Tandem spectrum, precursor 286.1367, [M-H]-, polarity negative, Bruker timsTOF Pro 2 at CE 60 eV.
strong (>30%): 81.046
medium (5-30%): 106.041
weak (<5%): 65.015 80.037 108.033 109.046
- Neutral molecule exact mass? 287.1434
- The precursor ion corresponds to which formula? C16H17FN3O-
- Main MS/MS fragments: 106.041 C5H4N3-, 81.046 C4H5N2-, 80.037 C4H4N2-
- Looking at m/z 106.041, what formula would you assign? C5H4N3-
- What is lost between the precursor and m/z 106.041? C11H13FO
- From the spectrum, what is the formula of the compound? C16H18FN3O
- Double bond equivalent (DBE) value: 9
- Contained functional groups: amide; benzene ring; pyrazole; aryl fluoride
- What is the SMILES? Cc1cc(C(NC(=O)c2cn[nH]c2C)C2CC2)ccc1F
- State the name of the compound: N-[cyclopropyl(4-fluoro-3-methylphenyl)methyl]-5-methyl-1H-pyrazole-4-carboxamide
